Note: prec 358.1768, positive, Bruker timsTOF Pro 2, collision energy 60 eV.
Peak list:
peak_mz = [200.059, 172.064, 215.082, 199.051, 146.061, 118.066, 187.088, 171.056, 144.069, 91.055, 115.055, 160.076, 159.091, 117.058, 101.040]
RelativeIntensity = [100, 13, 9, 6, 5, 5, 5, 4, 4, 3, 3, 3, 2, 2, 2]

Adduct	[M+H]+
Formula	C19H23N3O4
Smiles	C1N(C(=O)c2cn(C)nc2-c2ccccc2OC)CCOC12CCOC2
